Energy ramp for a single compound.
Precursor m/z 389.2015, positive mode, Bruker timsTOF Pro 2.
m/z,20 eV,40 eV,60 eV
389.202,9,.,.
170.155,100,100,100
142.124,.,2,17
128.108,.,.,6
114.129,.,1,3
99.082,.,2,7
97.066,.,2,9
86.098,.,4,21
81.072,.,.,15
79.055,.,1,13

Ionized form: [M+H]+. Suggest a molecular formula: C20H28N4O2S. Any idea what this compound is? N-(4-methylphenyl)-5-({[(oxan-2-yl)methyl](propyl)amino}methyl)-1,3,4-thiadiazole-2-carboxamide. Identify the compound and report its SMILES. CCCN(Cc1nnc(C(=O)Nc2ccc(C)cc2)s1)CC1CCCCO1.
